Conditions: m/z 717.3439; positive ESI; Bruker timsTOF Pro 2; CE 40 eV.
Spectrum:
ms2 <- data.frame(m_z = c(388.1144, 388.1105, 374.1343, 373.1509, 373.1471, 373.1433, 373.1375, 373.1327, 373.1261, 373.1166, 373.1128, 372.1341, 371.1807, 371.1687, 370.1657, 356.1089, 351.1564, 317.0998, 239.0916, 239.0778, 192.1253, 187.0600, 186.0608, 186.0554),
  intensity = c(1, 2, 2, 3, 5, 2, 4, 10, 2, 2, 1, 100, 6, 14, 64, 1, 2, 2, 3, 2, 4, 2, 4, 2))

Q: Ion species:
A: [2M+Na]+
Q: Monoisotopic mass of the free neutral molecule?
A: 347.1780
Q: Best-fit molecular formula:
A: C17H25N5OS
Q: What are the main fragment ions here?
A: 192.1253 C9H14N5+
Q: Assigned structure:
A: C(=O)(NC1CCC(SC)C1)NC(c1nnc2ccccn12)C(C)C
